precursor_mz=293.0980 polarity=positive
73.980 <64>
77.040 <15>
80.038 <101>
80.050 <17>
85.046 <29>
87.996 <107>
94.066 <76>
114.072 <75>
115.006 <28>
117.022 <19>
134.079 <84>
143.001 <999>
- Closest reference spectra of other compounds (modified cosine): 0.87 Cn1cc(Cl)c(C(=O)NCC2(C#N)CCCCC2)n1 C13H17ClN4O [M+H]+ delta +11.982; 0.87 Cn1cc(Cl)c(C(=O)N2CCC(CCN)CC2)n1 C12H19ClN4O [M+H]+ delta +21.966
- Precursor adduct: [M+H]+
- What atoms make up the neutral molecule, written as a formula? C11H15ClF2N4O
- Main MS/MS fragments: 143.001 C5H4ClN2O+; 134.079 C6H10F2N+; 114.072 C6H9FN+
- What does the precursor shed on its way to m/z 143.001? C6H12F2N2
- Compound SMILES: Cn1ncc(Cl)c1C(=O)NCC1CCNCC1(F)F
- Title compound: 4-chloro-N-[(3,3-difluoropiperidin-4-yl)methyl]-1-methyl-1H-pyrazole-5-carboxamide
- Instrument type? Bruker timsTOF Pro 2
- Energy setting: 60 eV
- CCS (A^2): 162.8
